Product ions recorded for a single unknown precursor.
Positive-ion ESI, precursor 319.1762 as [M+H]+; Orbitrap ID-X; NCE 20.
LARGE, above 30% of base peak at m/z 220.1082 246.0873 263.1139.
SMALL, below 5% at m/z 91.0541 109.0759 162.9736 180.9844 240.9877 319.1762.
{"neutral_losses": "C4H8 (butene) to 263.1139", "formula": "C16H22N4O3", "smiles": "CC(C)(C)NC(=O)N1CCC(c2nnc(-c3ccco3)o2)CC1"}
